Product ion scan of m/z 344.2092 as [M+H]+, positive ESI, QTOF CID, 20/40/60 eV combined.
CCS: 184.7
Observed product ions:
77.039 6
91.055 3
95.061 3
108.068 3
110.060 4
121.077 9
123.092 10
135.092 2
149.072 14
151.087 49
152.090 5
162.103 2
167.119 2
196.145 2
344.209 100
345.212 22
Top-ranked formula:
C18H25N5O2
Annotated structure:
c1(C2CN(C(=O)c3cc(C)nnc3CC)CC2COC)cnn(C)c1
Substance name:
3-ethyl-4-[(3S,4R)-3-(methoxymethyl)-4-(1-methyl-1H-pyrazol-4-yl)pyrrolidine-1-carbonyl]-6-methylpyridazine
